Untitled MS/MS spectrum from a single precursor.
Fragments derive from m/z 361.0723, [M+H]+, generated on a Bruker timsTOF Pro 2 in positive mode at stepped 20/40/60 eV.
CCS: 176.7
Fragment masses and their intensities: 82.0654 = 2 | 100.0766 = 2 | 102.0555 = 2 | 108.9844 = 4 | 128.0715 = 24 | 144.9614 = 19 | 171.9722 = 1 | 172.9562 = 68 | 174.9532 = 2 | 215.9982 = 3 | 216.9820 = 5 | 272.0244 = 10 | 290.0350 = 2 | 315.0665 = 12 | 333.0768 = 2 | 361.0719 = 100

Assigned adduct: [M+H]+. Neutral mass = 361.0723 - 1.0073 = 360.0650 Da.
Accurate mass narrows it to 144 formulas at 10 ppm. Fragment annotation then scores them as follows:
C9H15F2N4O7P +1.1 ppm, 86%
C15H18Cl2N2O4 +1.8 ppm, 99%
C14H18ClN2O5P +2.3 ppm, 99%
Parsimony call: C15H18Cl2N2O4 (+1.8 ppm, RDBE 7) beats C14H18ClN2O5P, which covers the fragments equally but needs more heteroatom kinds.
The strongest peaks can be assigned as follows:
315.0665 C14H17Cl2N2O2+, loss of formic acid (or H2O + CO) (CH2O2)
272.0244 C12H12Cl2NO2+, loss of C3H7NO2
216.9820 C9H7Cl2O2+, loss of C6H12N2O2
215.9982 C9H8Cl2NO+, loss of C6H11NO3
172.9562 C7H3Cl2O+, loss of C8H16N2O3
144.9614 C6H3Cl2+, loss of C9H16N2O4
128.0715 C6H10NO2+, loss of C9H9Cl2NO2
108.9844 C6H2Cl+, loss of C9H17ClN2O4
Likely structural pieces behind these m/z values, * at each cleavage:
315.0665 *CN(C)CC1CN(C(=O)c2cc(Cl)ccc2Cl)CCO1
272.0244 *CC1CN(C(=O)c2cc(Cl)ccc2Cl)CCO1
172.9562 *C(=O)c1cc(Cl)ccc1Cl
144.9614 *c1cc(Cl)ccc1Cl
The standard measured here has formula C15H18Cl2N2O4 and structure CN(CC(=O)O)CC1CN(C(=O)c2cc(Cl)ccc2Cl)CCO1.
The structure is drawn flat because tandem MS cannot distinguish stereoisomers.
